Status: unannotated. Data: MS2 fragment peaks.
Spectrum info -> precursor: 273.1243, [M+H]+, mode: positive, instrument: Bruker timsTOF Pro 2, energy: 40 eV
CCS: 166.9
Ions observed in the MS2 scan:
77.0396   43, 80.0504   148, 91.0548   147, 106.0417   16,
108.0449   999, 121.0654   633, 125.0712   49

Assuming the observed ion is [M+H]+, M is 273.1243 - 1.0073 = 272.1170 Da.
Accurate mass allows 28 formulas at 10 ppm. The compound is C15H16N2O3 (+3.4 ppm, 9 rings plus double bonds).
Diagnostic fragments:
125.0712 C6H9N2O+, loss of C9H8O2
121.0654 C8H9O+, loss of C7H8N2O2
108.0449 C6H6NO+, loss of C9H11NO2
91.0548 C7H7+, loss of C8H10N2O3; benzyl/tropylium
80.0504 C5H6N+, loss of C10H11NO3
77.0396 C6H5+, loss of C9H12N2O3; phenyl
The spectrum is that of N-[(3-hydroxypyridin-2-yl)methyl]-2-(3-methoxyphenyl)acetamide, C15H16N2O3, SMILES n1cccc(O)c1CNC(=O)Cc1cccc(OC)c1.
